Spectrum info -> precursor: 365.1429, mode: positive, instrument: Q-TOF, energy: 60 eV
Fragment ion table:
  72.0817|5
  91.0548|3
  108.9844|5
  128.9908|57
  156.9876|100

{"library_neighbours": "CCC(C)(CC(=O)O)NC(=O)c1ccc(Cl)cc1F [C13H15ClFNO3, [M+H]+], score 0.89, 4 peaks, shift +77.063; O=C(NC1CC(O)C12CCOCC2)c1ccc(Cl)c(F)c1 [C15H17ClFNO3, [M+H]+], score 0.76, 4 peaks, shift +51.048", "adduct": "[M+H]+", "neutral_mass": "364.1354", "candidate_formulas": "C19H22ClFN2O2 (+0.7 ppm), C11H19F2N8O2P (+5.4 ppm), C16H22F2O7 (+6.2 ppm), C14H20ClF3N6 (-9.3 ppm); 99 CHNOPSFCl formulas within 10 ppm", "formula": "C19H22ClFN2O2", "fragments": "128.9908 C6H3ClF+; 108.9844 C6H2Cl+; 72.0817 C4H10N+", "rdbe": "9", "smiles": "O=C(c1ccc(Cl)c(F)c1)N1CCC2(CC1)CC2C(=O)N1CCCC1"}
